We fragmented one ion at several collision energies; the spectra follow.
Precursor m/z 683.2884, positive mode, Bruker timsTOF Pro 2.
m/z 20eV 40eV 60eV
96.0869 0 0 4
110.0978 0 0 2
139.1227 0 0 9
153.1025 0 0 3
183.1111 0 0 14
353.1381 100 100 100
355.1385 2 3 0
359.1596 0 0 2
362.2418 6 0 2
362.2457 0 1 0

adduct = [2M+Na]+
formula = C17H19FN4O2
smiles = CNC(=O)C1CCCN1C(=O)c1cnn(-c2ccc(F)cc2)c1C
name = 1-[1-(4-fluorophenyl)-5-methyl-1H-pyrazole-4-carbonyl]-N-methylpyrrolidine-2-carboxamide
